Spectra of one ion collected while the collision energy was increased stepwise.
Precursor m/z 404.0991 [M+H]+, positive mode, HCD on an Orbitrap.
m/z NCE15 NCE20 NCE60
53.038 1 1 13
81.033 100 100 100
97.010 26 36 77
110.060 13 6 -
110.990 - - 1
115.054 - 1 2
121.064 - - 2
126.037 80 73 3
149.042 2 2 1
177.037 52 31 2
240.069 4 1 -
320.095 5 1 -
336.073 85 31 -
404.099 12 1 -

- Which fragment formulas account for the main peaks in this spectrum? 336.073 C16H18NO3S2+; 177.037 C10H9OS+; 126.037 C6H8NS+; 110.060 C6H8NO+; 97.010 C5H5S+; 81.033 C5H5O+; 53.038 C4H5+
- Which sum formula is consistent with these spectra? C20H21NO4S2
- 2D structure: CS(=O)(=O)c1ccc(CCC(=O)N(Cc2ccsc2)Cc2ccco2)cc1
